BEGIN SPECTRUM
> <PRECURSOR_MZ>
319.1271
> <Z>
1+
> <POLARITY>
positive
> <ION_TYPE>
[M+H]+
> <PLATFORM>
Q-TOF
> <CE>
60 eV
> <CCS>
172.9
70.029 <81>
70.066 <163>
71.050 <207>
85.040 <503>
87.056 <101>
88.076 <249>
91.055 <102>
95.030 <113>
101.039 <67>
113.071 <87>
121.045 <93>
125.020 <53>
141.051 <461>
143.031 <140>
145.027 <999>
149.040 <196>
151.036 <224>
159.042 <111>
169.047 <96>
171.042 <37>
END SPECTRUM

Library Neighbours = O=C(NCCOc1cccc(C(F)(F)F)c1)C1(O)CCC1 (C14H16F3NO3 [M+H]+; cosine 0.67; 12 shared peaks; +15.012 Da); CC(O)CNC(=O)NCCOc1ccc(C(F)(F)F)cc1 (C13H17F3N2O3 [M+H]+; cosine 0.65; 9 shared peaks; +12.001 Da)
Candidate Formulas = C9H23N2O8P (+2.0 ppm), C14H17F3N2O3 (+2.2 ppm), C7H20F2N8S2 (-7.0 ppm); 56 CHNOPSFCl formulas within 10 ppm
Formula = C14H17F3N2O3
Smiles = O=C(NCCOc1ccc(C(F)(F)F)cc1)NC1CCOC1
Name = 3-(oxolan-3-yl)-1-{2-[4-(trifluoromethyl)phenoxy]ethyl}urea
